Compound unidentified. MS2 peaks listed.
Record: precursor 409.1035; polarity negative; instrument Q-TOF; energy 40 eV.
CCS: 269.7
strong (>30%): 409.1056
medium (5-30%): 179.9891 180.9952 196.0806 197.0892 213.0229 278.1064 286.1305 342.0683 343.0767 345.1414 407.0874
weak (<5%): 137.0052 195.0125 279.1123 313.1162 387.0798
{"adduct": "[M-H]-", "neutral_mass": "410.1112", "precursor_ion": "C19H19F2N2O4S-", "fragments": "343.0767 C17H15N2O4S-; 342.0683 C17H14N2O4S-; 197.0892 C10H11F2N2-", "formula": "C19H20F2N2O4S", "rdbe": "10", "groups": "ester; methoxy; tertiary amine; aniline nitrogen; sulfonamide; benzene ring", "smiles": "COC(=O)c1cccc(S(=O)(=O)Nc2ccc3c(c2)CN(CC(F)F)C3)c1C"}
